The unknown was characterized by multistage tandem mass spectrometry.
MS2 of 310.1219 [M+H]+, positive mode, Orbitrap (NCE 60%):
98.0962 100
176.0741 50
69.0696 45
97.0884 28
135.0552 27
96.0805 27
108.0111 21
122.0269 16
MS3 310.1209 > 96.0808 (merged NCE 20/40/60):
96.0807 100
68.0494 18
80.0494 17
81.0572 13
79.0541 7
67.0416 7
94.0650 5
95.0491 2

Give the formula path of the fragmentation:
C14H20N3O3S+ -(C8H10N2O3S)-> C6H10N+
Elemental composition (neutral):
C14H19N3O3S
Write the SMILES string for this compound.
CS(=O)(=O)N1CCC(CNc2nc3ccccc3o2)CC1
